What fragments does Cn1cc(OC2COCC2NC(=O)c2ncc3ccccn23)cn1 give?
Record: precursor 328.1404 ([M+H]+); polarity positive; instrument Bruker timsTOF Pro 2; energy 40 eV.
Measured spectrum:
90.0344, 7;
92.0500, 5;
111.0559, 3;
117.0453, 46;
119.0610, 6;
145.0404, 100;
157.0765, 2;
172.0879, 3;
214.0982, 5
